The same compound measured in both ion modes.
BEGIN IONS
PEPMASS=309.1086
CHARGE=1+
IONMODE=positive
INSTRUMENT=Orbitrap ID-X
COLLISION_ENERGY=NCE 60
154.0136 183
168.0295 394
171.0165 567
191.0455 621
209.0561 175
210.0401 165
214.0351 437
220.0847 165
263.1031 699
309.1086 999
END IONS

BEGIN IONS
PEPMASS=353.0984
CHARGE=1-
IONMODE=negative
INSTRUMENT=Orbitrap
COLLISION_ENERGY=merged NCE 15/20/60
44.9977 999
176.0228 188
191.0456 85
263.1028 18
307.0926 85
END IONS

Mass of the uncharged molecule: 308.1013 from 309.1086 as [M+H]+; 308.1002 from 353.0984 as [M+HCOO]-.
{"formula": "C14H16N2O6", "fragments": "from the [M+H]+ precursor, 263.1031 C13H15N2O4+, 209.0561 C9H9N2O4+, 191.0455 C9H7N2O3+, 168.0295 C7H6NO4+, 154.0136 C6H4NO4+", "smiles": "COc1c2n(cc(C(=O)O)c1=O)CC1OCCC(C)N1C2=O"}
